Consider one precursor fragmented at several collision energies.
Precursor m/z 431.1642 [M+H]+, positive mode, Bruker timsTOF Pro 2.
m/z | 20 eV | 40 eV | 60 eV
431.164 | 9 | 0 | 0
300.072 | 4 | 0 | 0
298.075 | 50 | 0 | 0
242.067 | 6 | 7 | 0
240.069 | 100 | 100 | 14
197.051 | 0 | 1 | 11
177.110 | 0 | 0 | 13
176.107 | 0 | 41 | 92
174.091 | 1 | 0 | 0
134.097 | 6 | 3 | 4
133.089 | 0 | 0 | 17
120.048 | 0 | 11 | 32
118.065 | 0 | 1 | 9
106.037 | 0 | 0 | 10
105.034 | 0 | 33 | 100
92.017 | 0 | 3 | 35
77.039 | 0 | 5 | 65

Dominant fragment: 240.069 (C11H14NO3S+) at low energy, 105.034 (C7H5O+) at high energy.
fragments: 298.075 C13H16NO5S+; 240.069 C11H14NO3S+; 197.051 C9H11NO2S+; 176.107 C11H14NO+; 133.089 C9H11N+; 120.048 C4H10NOS+; 105.034 C7H5O+; 92.017 C2H6NOS+
formula: C22H26N2O5S
smiles: CCN(CC)S(=O)(=O)c1ccc(C(=O)OCC(=O)N2CCCc3ccccc32)cc1
